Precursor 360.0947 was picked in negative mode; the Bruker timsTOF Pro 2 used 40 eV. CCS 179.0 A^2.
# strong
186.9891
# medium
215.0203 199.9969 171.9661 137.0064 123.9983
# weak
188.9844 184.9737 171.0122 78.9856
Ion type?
[M+HCOO]-
Exact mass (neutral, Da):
315.0963
Precursor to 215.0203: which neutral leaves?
C6H11NO3
Candidate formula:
C14H21NO3S2
RDBE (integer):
5
Groups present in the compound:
amide; thioether; benzene ring
Which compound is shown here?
N-tert-butyl-2-[(4-methanesulfonylphenyl)sulfanyl]propanamide
Proposed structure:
CC(Sc1ccc(S(C)(=O)=O)cc1)C(=O)NC(C)(C)C
